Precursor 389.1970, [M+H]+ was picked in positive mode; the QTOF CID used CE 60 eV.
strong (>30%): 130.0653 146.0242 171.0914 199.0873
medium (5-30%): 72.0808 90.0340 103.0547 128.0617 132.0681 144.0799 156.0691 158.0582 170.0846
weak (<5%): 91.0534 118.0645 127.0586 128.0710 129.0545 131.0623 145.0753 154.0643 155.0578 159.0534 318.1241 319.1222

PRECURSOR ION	C23H25N4O2+
FORMULA	C23H24N4O2
RDBE	14
GROUPS	amide; benzene ring; pyrrolidine; pyrazole
SMILES	Cc1cc(C)n(-c2ccc(C(=O)Nc3ccccc3C(=O)N3CCCC3)cc2)n1
